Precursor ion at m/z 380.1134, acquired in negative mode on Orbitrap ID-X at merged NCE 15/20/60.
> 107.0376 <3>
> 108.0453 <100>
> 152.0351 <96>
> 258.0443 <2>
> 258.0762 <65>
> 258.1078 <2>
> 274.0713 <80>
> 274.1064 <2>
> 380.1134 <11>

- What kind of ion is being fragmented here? [M-H]-
- Possible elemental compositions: C21H19NO6 (-1.5 ppm), C14H16FN7O5 (+2.6 ppm), C14H24FN3O4S2 (+3.8 ppm); 61 CHNOPSFCl formulas within 5 ppm
- Give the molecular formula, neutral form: C21H19NO6
- Exercise: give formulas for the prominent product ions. 274.0713 C14H12NO5-, 152.0351 C7H6NO3-, 108.0453 C6H6NO-
- Molecule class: Benzenoids > Benzene and substituted derivatives > Phenylmethylamines
- Give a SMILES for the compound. O=C(O)c1cc(N(Cc2ccccc2O)Cc2cc(O)ccc2O)ccc1O
- What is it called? Lavendustin A
